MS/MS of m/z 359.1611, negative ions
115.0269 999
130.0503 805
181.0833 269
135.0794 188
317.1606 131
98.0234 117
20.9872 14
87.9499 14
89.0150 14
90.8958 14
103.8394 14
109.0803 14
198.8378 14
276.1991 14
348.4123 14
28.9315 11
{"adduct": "[M+HCOO]-", "formula": "C18H22N2O3", "fragments": "130.0503 C5H8NO3-; 115.0269 C4H5NO3-; 98.0234 C4H4NO2-", "smiles": "COCC(O)CNC(=O)NC1CC1c1ccc2ccccc2c1", "instrument": "Bruker timsTOF Pro 2", "collision_energy": "40 eV", "ccs": "194.7"}
